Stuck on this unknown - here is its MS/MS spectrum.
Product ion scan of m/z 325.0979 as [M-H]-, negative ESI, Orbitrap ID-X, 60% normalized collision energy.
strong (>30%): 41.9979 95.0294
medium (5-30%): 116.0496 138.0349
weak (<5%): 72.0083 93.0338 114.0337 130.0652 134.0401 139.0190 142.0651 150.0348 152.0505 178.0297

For [M-H]- the neutral molecule weighs 325.0979 + 1.0073 = 326.1052.
5 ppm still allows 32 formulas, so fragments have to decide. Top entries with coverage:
C11H12F2N8O2 +0.1 ppm, 100%
C12H16FN6O2P -1.4 ppm, 100%
C18H15FN2O3 -4.6 ppm, 100%
Tie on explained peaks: C18H15FN2O3 vs C11H12F2N8O2. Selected C18H15FN2O3 at -4.6 ppm, RDBE 12.
Candidate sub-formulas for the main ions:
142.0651 C10H8N-, loss of C8H6FNO3
134.0401 C8H5FN-, loss of C10H9NO3
130.0652 C9H8N-, loss of C9H6FNO3
116.0496 C8H6N-, loss of C10H8FNO3
95.0294 C6H4F-, loss of C12H10N2O3
41.9979 CNO-, loss of C17H14FNO2; cyanate
Substructures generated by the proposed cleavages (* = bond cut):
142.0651 *C(*)Cc1c[nH]c2ccccc12
130.0652 *Cc1c[nH]c2ccccc12
116.0496 *c1c[nH]c2ccccc12
95.0294 *c1ccc(F)cc1
These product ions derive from O=C(NC(Cc1c[nH]c2ccccc12)C(=O)O)c1ccc(F)cc1, molecular formula C18H15FN2O3.
Class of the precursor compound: Benzoic acids and derivatives
